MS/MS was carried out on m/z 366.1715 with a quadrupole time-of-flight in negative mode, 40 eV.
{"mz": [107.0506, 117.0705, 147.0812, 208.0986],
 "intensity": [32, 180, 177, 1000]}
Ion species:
[M-H]-
Give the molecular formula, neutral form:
C22H25NO4
Which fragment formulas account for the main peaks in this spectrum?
208.0986 C11H14NO3-; 147.0812 C10H11O-; 117.0705 C9H9-; 107.0506 C7H7O-
Predicted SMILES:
COc1cccc(C(C)(CC(=O)O)NC(=O)C2CCCc3ccccc32)c1
